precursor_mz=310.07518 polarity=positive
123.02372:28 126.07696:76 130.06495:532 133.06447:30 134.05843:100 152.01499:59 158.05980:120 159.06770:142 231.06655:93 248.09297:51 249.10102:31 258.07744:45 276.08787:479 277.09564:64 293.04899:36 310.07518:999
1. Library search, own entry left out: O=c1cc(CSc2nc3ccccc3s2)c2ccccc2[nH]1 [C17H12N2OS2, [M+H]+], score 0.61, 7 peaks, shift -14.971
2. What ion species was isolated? [M+H]+
3. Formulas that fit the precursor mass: C11H16FNO6S (-1.1 ppm), C15H11N5OS (-1.7 ppm), C9H14Cl2FN7 (+2.4 ppm), C14H15NO5S (+2.6 ppm); 27 CHNOPSFCl formulas within 5 ppm
4. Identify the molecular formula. C15H11N5OS
5. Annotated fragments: 293.04899 C15H9N4OS+; 159.06770 C10H9NO+; 158.05980 C10H8NO+; 152.01499 C5H4N4S+; 130.06495 C9H8N+
6. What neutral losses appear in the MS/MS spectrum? H3N (ammonia) to 293.04899
7. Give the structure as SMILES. Oc1cc(CSc2ncnc3nc[nH]c23)c2ccccc2n1
8. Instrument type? Orbitrap ID-X
9. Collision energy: merged NCE 20/45/60
